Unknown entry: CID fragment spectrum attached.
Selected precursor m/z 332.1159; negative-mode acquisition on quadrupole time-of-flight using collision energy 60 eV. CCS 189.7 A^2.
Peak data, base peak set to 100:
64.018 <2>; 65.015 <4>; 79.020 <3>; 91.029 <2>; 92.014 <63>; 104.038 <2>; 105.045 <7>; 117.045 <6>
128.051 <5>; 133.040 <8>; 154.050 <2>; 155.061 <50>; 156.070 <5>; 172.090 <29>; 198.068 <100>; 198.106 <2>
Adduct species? [M-H]-. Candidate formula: C18H15N5O2. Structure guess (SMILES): c1ccc(-c2cc(C(=O)Nc3cccc(-c4ncc(C)[nH]4)c3)n[nH]2)o1.
